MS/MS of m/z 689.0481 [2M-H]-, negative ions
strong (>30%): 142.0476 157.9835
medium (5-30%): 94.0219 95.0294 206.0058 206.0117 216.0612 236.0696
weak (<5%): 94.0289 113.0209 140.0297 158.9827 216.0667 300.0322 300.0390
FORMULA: C14H10F3NO4S
PRECURSOR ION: C28H19F6N2O8S2-
FRAGMENTS: 142.0476 C7H6F2N-, 95.0294 C6H4F-, 94.0219 C6H3F-
RDBE: 9
GROUPS: carboxylic acid, aniline nitrogen, sulfonamide, benzene ring, aryl fluoride
SMILES: CN(c1ccc(F)c(F)c1)S(=O)(=O)c1cc(C(=O)O)ccc1F
INSTRUMENT: Bruker timsTOF Pro 2
COLLISION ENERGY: 60 eV
CCS: 232.9
